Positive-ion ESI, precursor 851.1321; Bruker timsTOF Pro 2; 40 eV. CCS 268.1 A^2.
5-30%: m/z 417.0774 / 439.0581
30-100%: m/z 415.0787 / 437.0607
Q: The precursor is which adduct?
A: [2M+Na]+
Q: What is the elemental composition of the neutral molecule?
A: C20H18N2O4S2
Q: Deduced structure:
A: O=S(C)(=O)Nc1cccc(CNC(=O)c2cc3c(s2)-c2ccccc2OC3)c1
